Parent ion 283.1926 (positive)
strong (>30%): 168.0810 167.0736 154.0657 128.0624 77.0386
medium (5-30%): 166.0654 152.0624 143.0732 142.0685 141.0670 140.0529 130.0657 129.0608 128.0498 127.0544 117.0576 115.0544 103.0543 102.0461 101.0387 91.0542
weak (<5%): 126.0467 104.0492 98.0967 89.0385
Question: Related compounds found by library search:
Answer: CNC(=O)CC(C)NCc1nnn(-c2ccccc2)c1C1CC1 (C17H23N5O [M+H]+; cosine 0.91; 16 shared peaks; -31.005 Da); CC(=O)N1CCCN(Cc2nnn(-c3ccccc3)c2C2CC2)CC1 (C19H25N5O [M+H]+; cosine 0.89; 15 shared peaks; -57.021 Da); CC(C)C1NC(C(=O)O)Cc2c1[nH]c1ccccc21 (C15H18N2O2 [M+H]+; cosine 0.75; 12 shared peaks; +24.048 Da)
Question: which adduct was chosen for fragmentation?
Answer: [M+H]+
Question: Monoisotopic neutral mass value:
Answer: 282.1844
Question: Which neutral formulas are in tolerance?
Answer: C17H22N4 (+3.1 ppm), C11H24F2N4O2 (-5.0 ppm), C12H28FN2O2P (-6.8 ppm), C14H28F2OS (+8.6 ppm), C14H26N4S (-8.8 ppm); 12 CHNOPSFCl formulas within 10 ppm
Question: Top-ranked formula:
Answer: C17H22N4
Question: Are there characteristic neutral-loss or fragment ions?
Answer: 77.0386 = phenyl
Question: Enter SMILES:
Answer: CC1CCCN1Cc1nnn(-c2ccccc2)c1C1CC1
Question: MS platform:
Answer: Bruker timsTOF Pro 2
Question: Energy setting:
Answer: 60 eV
Question: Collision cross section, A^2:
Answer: 171.0
